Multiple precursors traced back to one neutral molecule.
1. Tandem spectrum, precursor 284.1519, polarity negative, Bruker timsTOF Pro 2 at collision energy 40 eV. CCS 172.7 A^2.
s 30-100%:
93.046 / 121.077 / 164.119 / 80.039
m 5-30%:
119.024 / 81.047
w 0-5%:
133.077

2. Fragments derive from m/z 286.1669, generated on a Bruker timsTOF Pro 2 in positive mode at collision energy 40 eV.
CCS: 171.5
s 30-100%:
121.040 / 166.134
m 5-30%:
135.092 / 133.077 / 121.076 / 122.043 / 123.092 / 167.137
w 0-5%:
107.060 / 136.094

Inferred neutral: 285.1592 from 284.1519 as [M-H]-; 285.1596 from 286.1669 as [M+H]+
Which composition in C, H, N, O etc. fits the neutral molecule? C15H19N5O
Q: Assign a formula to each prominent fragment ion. from the [M-H]- precursor, 164.119 C9H14N3-, 121.077 C7H9N2-, 119.024 C6H3N2O-, 93.046 C5H5N2-, 80.039 C4H4N2-
What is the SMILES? CN(CC1CCc2nccn2C1)C(=O)Nc1ccncc1
